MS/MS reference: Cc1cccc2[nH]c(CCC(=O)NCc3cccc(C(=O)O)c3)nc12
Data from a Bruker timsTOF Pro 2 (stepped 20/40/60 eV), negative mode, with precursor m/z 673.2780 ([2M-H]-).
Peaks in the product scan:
# S [> 30 %]
336.135 [C19H18N3O3-]
# M [5–30 %]
185.071 [C11H9N2O-], 292.145 [C18H18N3O-]
# W [≤ 5 %]
157.077 [C10H9N2-]
Collision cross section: 251.5
